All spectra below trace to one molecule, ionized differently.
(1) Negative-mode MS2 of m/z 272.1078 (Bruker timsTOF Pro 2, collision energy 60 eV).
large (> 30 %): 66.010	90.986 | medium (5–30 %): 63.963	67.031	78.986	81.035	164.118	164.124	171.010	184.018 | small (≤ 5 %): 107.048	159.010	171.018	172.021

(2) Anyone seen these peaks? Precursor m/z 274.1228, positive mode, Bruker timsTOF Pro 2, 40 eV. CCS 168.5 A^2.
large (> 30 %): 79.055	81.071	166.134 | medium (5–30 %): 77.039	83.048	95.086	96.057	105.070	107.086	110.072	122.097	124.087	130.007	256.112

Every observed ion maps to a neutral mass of 273.1151 from 272.1078 as [M-H]-, 273.1155 from 274.1228 as [M+H]+.
Molecular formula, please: C11H19N3O3S
Main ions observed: from the [M-H]- precursor, 184.018 C6H6N3O2S-, 90.986 C2H3O2S-, 78.986 CH3O2S-, 66.010 C2N3-, 63.963 O2S-
Candidate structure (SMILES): O=S(=O)(CCO)c1nc(CCC2CCCC2)n[nH]1
